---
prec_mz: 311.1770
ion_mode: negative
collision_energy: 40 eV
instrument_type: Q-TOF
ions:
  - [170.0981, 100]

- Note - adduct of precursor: [M-H]-
- Monoisotopic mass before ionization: 312.1838
- Formula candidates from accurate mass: C12H24N8S (-0.6 ppm), C14H27F3N2S (-1.4 ppm), C19H24N2O2 (+1.6 ppm); 25 CHNOPSFCl formulas within 10 ppm
- Proposed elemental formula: C19H24N2O2
- double_bond_equivalents: 9
- Compound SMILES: CC(C)c1cc(C(=O)NC2(C)CCOCC2)c2ccccc2n1
